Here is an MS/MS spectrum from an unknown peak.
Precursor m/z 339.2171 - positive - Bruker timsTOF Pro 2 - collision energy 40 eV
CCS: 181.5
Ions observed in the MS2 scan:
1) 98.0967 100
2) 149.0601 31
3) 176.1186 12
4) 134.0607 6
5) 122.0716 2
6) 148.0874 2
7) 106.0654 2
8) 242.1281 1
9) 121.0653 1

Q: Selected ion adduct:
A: [M+H]+
Q: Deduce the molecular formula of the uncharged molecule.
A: C20H26N4O
Q: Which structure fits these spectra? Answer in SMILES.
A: n1ccccc1CN(Cc1ccc(C(N)=O)cc1)C1CCCNCC1
